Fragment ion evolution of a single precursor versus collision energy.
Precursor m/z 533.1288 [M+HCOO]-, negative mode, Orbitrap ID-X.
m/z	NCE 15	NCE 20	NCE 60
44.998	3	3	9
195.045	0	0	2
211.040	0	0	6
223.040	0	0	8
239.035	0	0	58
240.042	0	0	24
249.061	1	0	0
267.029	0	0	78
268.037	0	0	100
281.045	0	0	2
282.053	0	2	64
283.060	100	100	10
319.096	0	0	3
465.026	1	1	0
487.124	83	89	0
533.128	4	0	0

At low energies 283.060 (C16H11O5-) dominates the spectrum; 268.037 (C15H8O5-) does so at high energies.
Fragment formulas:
487.124 C24H23O11-, 283.060 C16H11O5-, 282.053 C16H10O5-, 268.037 C15H8O5-, 267.029 C15H7O5-, 240.042 C14H8O4-, 239.035 C14H7O4-
Neutral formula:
C24H24O11
To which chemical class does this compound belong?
Isoflavonoids / Isoflavonoid O-glycosides
Biosynthetic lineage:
Shikimates and Phenylpropanoids; Isoflavonoids
Assigned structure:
c1c(OC)c(OC2OC(COC(C)=O)C(O)C(O)C2O)cc2occ(-c3ccc(O)cc3)c(=O)c12
Any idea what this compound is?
6''-O-ACETYLGLYCITIN
Q: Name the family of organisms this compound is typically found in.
Fabaceae
